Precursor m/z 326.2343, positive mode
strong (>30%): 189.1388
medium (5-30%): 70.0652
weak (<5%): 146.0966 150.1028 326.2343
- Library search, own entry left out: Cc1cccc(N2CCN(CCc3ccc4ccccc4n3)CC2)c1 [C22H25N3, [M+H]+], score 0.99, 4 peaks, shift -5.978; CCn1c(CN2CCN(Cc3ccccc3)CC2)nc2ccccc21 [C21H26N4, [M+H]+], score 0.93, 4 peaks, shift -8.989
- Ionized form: [M+H]+
- What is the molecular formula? C19H27N5
- Fragment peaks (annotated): 189.1388 C12H17N2+; 150.1028 C8H12N3+; 146.0966 C10H12N+; 70.0652 C4H8N+
- Compound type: Organoheterocyclic compounds > Diazinanes > Piperazines
- SMILES: Cc1ccccc1N1CCN(CCc2nnc3n2CCCC3)CC1
- Name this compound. Dapiprazole
- Instrument: Orbitrap ID-X
- Which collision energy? 30% (normalized)
